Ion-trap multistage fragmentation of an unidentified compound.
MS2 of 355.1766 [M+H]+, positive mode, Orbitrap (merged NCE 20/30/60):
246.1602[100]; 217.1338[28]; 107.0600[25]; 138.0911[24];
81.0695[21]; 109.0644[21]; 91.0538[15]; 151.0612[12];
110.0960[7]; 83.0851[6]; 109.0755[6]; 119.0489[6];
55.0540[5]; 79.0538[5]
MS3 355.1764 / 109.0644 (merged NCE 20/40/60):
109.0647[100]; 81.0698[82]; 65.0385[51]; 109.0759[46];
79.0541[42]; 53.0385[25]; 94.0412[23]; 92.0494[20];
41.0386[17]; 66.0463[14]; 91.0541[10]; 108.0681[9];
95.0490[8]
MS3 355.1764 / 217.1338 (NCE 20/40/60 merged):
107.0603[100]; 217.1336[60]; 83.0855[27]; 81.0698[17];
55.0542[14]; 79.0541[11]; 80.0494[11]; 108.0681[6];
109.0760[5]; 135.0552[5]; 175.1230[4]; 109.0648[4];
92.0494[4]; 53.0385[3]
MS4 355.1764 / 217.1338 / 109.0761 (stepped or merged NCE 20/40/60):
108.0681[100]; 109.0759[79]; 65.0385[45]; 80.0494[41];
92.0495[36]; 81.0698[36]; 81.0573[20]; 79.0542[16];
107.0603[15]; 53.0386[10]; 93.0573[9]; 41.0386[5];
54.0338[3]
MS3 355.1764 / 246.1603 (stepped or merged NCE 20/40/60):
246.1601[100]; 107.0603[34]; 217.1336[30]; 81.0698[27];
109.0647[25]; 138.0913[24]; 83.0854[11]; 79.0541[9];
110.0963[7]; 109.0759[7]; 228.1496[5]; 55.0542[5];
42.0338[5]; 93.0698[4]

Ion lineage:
C19H23N4O3+, minus C12H14N4O2 gives C7H9O+
C19H23N4O3+, minus C6H6N2O2 gives C13H17N2O+, minus C7H8O gives C6H9N2+
C19H23N4O3+, minus C5H3NO2 gives C14H20N3O+
formula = C19H22N4O3
smiles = Cc1oncc1C(=O)Nc1ccc(NC(=O)C2CC23CCNCC3)cc1
